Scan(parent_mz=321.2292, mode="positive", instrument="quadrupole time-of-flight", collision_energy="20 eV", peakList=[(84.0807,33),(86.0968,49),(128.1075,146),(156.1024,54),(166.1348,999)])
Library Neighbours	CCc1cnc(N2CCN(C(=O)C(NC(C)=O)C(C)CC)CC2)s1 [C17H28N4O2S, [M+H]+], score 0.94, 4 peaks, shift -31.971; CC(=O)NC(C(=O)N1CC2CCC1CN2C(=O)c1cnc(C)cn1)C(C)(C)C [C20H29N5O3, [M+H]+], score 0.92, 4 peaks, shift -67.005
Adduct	[M+H]+
Neutral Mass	320.2212
Candidate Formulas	C10H28N10S (0.0 ppm), C17H28N4O2 (+2.2 ppm), C16H32O6 (+6.4 ppm); 12 CHNOPSFCl formulas within 10 ppm
Formula	C17H28N4O2
Fragments	166.1348 C9H16N3+, 156.1024 C8H14NO2+, 128.1075 C7H14NO+
Diagnostic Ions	86.0968 = leucine/isoleucine immonium, 84.0807 = tetrahydropyridinium (piperidine type)
Smiles	CC(=O)NC(CC(C)C)C(=O)N1CCC(c2c[nH]nc2C)CC1
